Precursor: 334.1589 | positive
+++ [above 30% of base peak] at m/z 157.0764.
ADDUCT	[M+H]+
CANDIDATE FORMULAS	C17H23N3O2S (+1.6 ppm), C12H24ClN7S (+4.1 ppm), C9H22ClF2N7O2 (+7.4 ppm), C14H25Cl2N5 (+8.8 ppm), C14H19N7O3 (-9.9 ppm); 45 CHNOPSFCl formulas within 10 ppm
FORMULA	C17H23N3O2S
PRECURSOR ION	C17H24N3O2S+
GROUPS	amide; benzene ring; pyrazole
SMILES	CC(C(=O)NC(C)(C)C)S(=O)Cc1ccc(-n2cccn2)cc1
INSTRUMENT	Bruker timsTOF Pro 2
COLLISION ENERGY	20 eV
CCS	252.1
